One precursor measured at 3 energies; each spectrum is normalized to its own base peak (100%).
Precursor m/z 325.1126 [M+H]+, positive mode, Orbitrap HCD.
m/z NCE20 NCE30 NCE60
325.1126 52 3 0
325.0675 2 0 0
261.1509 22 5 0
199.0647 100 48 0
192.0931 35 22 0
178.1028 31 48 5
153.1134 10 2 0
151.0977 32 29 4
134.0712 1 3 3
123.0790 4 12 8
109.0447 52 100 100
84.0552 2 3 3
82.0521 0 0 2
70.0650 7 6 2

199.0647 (C7H11N4OS+) is most intense at low collision energy but is overtaken by 109.0447 (C7H6F+) at high collision energy.
Fragments: 199.0647 C7H11N4OS+, 153.1134 C7H13N4+, 151.0977 C7H11N4+, 123.0790 C6H9N3+, 109.0447 C7H6F+
Formula: C14H17FN4O2S
Smiles: Cc1nc(C2CCCN2S(=O)(=O)Cc2cccc(F)c2)n[nH]1
Name: 3-{1-[(3-FLUOROPHENYL)METHANESULFONYL]PYRROLIDIN-2-YL}-5-METHYL-4H-1,2,4-TRIAZOLE
